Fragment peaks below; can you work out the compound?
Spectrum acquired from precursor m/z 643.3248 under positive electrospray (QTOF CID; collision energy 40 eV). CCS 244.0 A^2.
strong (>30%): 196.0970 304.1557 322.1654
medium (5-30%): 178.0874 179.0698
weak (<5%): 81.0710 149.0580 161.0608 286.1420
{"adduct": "[2M+H]+", "neutral_mass": "321.1576", "formula": "C17H23NO5", "rdbe": "7", "groups": "carboxylic acid; amide; alcohol; methoxy; benzene ring", "smiles": "C1(O)CCC(C(=O)NCCc2ccc(C(=O)O)cc2OC)CC1"}
